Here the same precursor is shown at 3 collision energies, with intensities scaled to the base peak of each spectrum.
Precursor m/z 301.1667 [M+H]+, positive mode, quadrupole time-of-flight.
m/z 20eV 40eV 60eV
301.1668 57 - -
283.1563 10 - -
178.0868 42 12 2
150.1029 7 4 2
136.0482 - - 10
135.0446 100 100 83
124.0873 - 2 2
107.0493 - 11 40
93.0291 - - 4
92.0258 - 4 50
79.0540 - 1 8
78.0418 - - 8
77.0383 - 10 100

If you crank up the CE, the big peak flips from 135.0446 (C8H7O2+) to 77.0383 (C6H5+).
Fragments: 178.0868 C10H12NO2+; 135.0446 C8H7O2+; 107.0493 C7H7O+; 77.0383 C6H5+
Formula: C16H20N4O2
Smiles: COc1ccc(C(=O)NCCNc2nc(C)cnc2C)cc1
